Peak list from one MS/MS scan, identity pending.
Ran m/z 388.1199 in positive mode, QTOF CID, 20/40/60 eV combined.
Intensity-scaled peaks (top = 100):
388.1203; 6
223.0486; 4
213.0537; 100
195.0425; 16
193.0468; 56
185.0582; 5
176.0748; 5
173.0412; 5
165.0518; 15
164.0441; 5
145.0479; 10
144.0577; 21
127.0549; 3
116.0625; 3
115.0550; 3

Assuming [M+H]+, subtracting the adduct gives 388.1199 - 1.0073 = 387.1126 Da for the neutral.
Elemental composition C18H20F3NO3S (+2.6 ppm, RDBE 8), picked from 129 formulas within 10 ppm.
Fragment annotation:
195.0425 C11H6F3+, loss of C7H15NO3S
185.0582 C10H8F3+, loss of C8H13NO3S
176.0748 C7H14NO2S+, loss of C11H7F3O
116.0625 C9H8+, loss of C9H13F3NO3S
Explained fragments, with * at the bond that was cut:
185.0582 *C1CC1c1ccccc1C(F)(F)F
176.0748 *N(C1CC1)C1CCS(=O)(=O)C1
116.0625 *c1ccccc1C1CC1*
Final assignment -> N-cyclopropyl-N-(1,1-dioxo-1lambda6-thiolan-3-yl)-2-[2-(trifluoromethyl)phenyl]cyclopropane-1-carboxamide, C18H20F3NO3S, O=C(C1CC1c1ccccc1C(F)(F)F)N(C1CC1)C1CCS(=O)(=O)C1
